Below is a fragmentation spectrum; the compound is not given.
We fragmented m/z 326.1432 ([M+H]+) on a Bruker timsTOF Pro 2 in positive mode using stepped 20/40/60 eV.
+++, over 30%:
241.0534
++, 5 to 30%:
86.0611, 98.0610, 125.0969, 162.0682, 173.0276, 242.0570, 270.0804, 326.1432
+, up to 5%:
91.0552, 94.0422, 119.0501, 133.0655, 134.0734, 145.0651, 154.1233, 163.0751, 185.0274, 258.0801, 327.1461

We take [M+H]+, so the intact neutral weighs 326.1432 - 1.0073 = 325.1359 Da.
formula_candidates=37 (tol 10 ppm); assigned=C16H23NO4S; error=+3.5 ppm; rdbe=6
Consistent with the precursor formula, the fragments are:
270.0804 C12H16NO4S+, loss of C4H8
241.0534 C11H13O4S+, loss of C5H11N
173.0276 C7H9O3S+, loss of C9H15NO
98.0610 C5H8NO+, loss of C11H16O3S
86.0611 C4H8NO+, loss of C12H16O3S
Structural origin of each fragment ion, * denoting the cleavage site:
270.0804 *CN(*)C(=O)CCCOc1ccc(S(C)(=O)=O)cc1
241.0534 *C(=O)CCCOc1ccc(S(C)(=O)=O)cc1
173.0276 *Oc1ccc(S(C)(=O)=O)cc1
Output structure CC1(C)CCN1C(=O)CCCOc1ccc(S(C)(=O)=O)cc1, formula C16H23NO4S.
